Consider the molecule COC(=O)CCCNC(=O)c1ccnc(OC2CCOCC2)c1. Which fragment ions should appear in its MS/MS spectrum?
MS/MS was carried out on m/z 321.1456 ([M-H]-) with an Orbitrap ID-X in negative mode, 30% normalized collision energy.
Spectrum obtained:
peaks = [(245.1283,16),(261.1232,24,"C14H17N2O3-"),(289.1184,100,"C15H17N2O4-")]
